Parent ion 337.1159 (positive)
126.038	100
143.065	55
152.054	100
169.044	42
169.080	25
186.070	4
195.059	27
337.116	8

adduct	[M+H]+
neutral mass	336.1079
formula	C15H20N4OS2
fragments	195.059 C9H11N2OS+; 169.044 C7H9N2OS+; 152.054 C8H10NS+; 143.065 C6H11N2S+; 126.038 C6H8NS+
smiles	Cc1cnc(C(C)NC(=O)NC(C)c2csc(C3CC3)n2)s1
instrument	Bruker timsTOF Pro 2
collision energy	20 eV
ccs	178.6
